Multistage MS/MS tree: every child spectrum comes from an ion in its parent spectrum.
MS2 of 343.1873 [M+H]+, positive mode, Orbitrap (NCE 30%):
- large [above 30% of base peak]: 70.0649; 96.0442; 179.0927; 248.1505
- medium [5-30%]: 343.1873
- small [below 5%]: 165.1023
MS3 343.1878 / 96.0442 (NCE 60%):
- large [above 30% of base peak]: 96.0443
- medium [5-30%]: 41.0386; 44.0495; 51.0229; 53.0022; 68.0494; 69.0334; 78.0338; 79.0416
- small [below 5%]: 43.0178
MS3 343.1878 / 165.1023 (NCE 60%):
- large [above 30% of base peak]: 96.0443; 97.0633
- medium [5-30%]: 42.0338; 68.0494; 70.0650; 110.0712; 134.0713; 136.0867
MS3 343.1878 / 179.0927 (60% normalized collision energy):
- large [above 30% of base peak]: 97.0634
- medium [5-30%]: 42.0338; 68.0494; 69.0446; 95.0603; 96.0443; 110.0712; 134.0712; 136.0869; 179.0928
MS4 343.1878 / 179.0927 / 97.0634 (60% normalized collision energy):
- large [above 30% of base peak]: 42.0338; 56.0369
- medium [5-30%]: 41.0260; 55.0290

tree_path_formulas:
C17H23N6O2+, minus C12H17N5O gives C5H6NO+
C17H23N6O2+, minus C8H10N4O gives C9H13N2O+
C17H23N6O2+, minus C9H12N2O gives C8H11N4O+, minus C4H4NO gives C4H7N3+
Q: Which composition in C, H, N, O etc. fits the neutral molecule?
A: C17H22N6O2
Q: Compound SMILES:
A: Cc1nc2n(n1)CC(NC(=O)N1CCC(Oc3ccncc3)C1)CC2
